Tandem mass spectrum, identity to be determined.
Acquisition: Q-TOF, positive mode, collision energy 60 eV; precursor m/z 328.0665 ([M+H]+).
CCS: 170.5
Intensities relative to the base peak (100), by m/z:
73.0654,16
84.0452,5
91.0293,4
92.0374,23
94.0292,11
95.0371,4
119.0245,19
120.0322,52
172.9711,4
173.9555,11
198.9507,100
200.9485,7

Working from [M+H]+: M = 328.0665 - 1.0073 = 327.0592 Da.
Allowing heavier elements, C13H18BrN3O2 fits at +3.0 ppm (RDBE 6).
Reading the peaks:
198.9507 C6H4BrN2O+, loss of C7H15NO
120.0322 C6H4N2O+, loss of C7H15BrNO
119.0245 C6H3N2O+, loss of C7H16BrNO
94.0292 C5H4NO+, loss of C8H15BrN2O
92.0374 C5H4N2+, loss of C8H15BrNO2
84.0452 C4H6NO+, loss of C9H13BrN2O
73.0654 C4H9O+, loss of C9H10BrN3O
Substructure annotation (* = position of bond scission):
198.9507 *C(=O)Nc1ccncc1Br
120.0322 *C(=O)Nc1ccncc1*
119.0245 *C(=O)Nc1ccncc1*
92.0374 *Nc1ccncc1*
Final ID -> CC1CN(C(=O)Nc2ccncc2Br)CC(C)(C)O1 | C13H18BrN3O2
